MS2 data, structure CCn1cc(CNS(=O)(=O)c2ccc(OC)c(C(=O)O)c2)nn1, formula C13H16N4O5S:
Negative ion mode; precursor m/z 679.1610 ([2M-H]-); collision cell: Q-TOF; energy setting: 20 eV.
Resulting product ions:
295.0873 14 C12H15N4O3S-
339.0772 100 C13H15N4O5S-
